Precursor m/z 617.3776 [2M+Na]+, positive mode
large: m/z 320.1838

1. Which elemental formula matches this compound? C16H27NO4
2. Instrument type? Bruker timsTOF Pro 2
3. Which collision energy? 40 eV
4. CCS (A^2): 252.4
